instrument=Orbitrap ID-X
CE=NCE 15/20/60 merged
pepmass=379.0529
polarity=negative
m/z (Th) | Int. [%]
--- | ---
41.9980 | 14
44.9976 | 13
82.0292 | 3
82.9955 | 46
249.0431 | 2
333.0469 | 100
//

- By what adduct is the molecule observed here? [M+HCOO]-
- Monoisotopic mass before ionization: 334.0543
- Annotate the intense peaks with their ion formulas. 333.0469 C16H14ClN2O2S-; 82.9955 C4H3S-; 82.0292 C4H4NO-; 41.9980 CNO-
- From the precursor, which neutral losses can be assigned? CH2O2 (formic acid from the adduct) to 333.0469
- Give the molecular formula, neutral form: C16H15ClN2O2S
- Functional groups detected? amide, lactam, benzene ring, thiophene, aryl chloride
- Compound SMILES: O=C(NCC1CC(=O)N(c2ccc(Cl)cc2)C1)c1cccs1
